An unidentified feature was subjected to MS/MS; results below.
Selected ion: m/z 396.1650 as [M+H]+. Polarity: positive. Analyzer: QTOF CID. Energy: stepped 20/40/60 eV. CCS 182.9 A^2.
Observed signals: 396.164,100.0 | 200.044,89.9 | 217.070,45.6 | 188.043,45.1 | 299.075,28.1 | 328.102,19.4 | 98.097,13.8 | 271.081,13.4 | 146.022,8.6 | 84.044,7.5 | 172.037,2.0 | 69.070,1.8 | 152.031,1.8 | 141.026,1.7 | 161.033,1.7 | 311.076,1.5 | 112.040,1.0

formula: C18H20F3N5O2
smiles: c1c(C(F)(F)F)ccc2nnc(CNC(=O)C3CC(=O)N(C4CCCC4)C3)n12
